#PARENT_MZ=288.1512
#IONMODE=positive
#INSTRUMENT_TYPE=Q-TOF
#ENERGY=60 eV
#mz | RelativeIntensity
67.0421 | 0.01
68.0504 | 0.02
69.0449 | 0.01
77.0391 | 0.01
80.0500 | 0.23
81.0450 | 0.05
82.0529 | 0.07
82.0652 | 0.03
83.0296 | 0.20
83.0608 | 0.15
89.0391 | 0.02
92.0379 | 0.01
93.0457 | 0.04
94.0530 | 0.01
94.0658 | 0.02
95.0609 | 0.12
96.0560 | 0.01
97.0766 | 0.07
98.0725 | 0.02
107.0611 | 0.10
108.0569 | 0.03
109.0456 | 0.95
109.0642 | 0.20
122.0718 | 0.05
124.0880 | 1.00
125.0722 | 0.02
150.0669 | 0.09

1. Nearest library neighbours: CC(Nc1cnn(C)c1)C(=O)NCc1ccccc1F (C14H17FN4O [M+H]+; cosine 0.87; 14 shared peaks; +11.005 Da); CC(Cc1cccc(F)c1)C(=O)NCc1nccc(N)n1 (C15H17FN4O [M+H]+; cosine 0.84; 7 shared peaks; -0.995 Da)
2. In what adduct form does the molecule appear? [M+H]+
3. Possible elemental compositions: C16H18FN3O (+1.9 ppm), C10H20F3N3O3 (-6.1 ppm), C11H18F5N3 (+6.4 ppm), C10H23ClFN3O3 (+9.5 ppm); 17 CHNOPSFCl formulas within 10 ppm
4. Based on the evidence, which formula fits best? C16H18FN3O
5. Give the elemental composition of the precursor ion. C16H19FN3O+
6. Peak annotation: 150.0669 C7H8N3O+; 122.0718 C6H8N3+; 109.0456 C7H6F+; 95.0609 C5H7N2+; 83.0608 C4H7N2+; 82.0529 C4H6N2+; 81.0450 C4H5N2+
7. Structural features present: amide; benzene ring; pyrazole; aryl fluoride
8. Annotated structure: Cn1nc(C2CCC2)cc1NC(=O)Cc1cccc(F)c1
